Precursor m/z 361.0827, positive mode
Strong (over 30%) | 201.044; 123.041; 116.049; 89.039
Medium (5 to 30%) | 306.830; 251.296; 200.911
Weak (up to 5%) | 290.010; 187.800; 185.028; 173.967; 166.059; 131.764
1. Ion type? [M+Na]+
2. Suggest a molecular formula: C15H18N2O5S
3. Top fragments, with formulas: 123.041 C5H8NaO2+; 116.049 C8H6N+
4. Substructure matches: ester; methoxy; sulfonamide; benzene ring
5. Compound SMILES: c1(S(=O)(=O)NC(C(=O)OC)C(C)C)cnc(-c2ccccc2)o1
6. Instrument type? Bruker timsTOF Pro 2
7. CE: stepped 20/40/60 eV
8. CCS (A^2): 257.1
